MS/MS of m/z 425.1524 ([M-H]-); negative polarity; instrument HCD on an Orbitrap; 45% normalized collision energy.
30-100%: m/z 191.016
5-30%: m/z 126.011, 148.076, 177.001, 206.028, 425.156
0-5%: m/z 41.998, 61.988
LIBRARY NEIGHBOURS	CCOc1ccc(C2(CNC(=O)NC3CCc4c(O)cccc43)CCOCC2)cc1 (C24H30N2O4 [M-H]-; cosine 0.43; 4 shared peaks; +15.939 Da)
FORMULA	C23H26N2O4S
SMILES	c1cc(OC)cc(C(CNS(=O)(=O)c2cccc3ccccc23)N2CCOCC2)c1
